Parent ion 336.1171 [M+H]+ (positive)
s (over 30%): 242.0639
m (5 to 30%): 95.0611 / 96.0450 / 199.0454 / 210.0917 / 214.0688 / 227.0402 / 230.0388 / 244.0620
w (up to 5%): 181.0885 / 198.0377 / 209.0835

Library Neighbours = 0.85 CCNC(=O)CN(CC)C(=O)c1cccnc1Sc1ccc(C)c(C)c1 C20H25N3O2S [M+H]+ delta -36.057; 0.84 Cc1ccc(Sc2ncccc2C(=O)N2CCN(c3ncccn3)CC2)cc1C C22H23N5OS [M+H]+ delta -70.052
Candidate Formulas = C14H20F2NO4P (+0.1 ppm), C19H17N3OS (+1.8 ppm), C9H21ClF2N5O2P (+2.6 ppm), C13H19ClF5NO (+6.8 ppm); 68 CHNOPSFCl formulas within 10 ppm
Formula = C19H17N3OS
Smiles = c1(C(=O)Nc2ccncc2)cccnc1Sc1ccc(C)c(C)c1
Instrument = Bruker timsTOF Pro 2
Collision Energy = 40 eV
Ccs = 185.4
